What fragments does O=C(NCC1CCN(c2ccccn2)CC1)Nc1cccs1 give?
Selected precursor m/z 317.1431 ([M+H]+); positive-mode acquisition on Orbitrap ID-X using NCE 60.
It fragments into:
Major (>30%): m/z 100.0214 [C4H6NS+] 107.0603 [C6H7N2+] 175.1230 [C11H15N2+] 218.1290 [C12H16N3O+]
Moderate (5-30%): m/z 67.0416 [C4H5N+] 81.0697 [C6H9+] 95.0603 [C5H7N2+] 121.0759 [C7H9N2+] 126.0007 [C5H4NOS+] 147.0916 [C9H11N2+] 173.1074 [C11H13N2+] 216.1134 [C12H14N3O+]
Minor (<5%): m/z 69.0698 [C5H9+] 79.0541 [C6H7+] 96.0442 [C5H6NO+] 133.0759 [C8H9N2+]
